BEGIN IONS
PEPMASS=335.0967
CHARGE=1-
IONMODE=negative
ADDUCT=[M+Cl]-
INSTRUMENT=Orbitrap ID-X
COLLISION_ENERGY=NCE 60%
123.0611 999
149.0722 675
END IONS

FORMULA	C17H17FN2O2
PRECURSOR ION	C17H17ClFN2O2-
RDBE	10
SMILES	CC(C(=O)Nc1cnc2c(c1)COCC2)c1cccc(F)c1
